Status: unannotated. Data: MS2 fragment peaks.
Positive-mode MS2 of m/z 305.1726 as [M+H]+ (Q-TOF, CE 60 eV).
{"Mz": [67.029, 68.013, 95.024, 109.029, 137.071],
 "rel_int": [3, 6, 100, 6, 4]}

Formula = C14H20N6O2
Smiles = c1(C2CC(OC)CN2C(=O)c2cn(C(C)C)cn2)ncn[nH]1
